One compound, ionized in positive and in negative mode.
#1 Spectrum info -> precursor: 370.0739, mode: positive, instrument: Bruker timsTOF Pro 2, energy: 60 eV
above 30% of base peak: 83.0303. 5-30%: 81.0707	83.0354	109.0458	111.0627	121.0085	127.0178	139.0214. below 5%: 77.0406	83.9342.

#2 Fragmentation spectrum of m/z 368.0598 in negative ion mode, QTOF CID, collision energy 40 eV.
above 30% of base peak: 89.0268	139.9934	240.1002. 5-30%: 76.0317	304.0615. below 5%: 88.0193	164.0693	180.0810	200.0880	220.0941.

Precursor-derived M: 369.0666 from 370.0739 as [M+H]+, 369.0671 from 368.0598 as [M-H]-.
{"formula": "C14H15F4NO4S", "fragments": "from the [M-H]- precursor, 304.0615 C13H13F3NO2S-, 139.9934 C6H4O2S-, 76.0317 C6H4-", "smiles": "O=C(O)c1ccc(S(=O)(=O)NC2CCCCC2C(F)(F)F)c(F)c1", "name": "3-fluoro-4-{[2-(trifluoromethyl)cyclohexyl]sulfamoyl}benzoic acid"}
